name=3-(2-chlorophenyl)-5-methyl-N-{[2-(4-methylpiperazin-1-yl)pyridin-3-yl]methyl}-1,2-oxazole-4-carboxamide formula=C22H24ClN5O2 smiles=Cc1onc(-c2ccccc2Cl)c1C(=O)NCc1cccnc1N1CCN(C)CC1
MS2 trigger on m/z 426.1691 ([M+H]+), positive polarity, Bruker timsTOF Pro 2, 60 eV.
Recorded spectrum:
m/z 82.066 Th, 0.24 C5H8N+; 83.063 Th, 0.04; 92.050 Th, 0.24 C6H6N+; 97.077 Th, 0.04 C5H9N2+; 98.084 Th, 0.16 C5H10N2+; 109.076 Th, 0.11 C6H9N2+; 119.061 Th, 0.04 C7H7N2+; 121.077 Th, 0.39 C7H9N2+; 131.061 Th, 0.04 C8H7N2+; 132.069 Th, 0.07 C8H8N2+; 133.076 Th, 1.00 C8H9N2+; 147.091 Th, 0.14 C9H11N2+; 150.011 Th, 0.12 C8H5ClN+; 159.092 Th, 0.11 C10H11N2+; 175.111 Th, 0.06; 178.006 Th, 0.48 C9H5ClNO+.
CCS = 192.5
